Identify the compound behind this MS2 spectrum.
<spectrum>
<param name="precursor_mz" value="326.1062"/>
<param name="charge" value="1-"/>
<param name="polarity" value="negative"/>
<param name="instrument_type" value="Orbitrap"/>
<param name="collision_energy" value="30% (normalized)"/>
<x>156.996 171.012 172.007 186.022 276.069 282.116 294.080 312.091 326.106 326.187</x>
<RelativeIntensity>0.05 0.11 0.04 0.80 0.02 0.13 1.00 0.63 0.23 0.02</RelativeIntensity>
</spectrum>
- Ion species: [M-H]-
- What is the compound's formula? C15H21NO5S
- What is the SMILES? OC(=O)CCC1CCN(S(=O)(=O)c2cccc(OC)c2)CC1
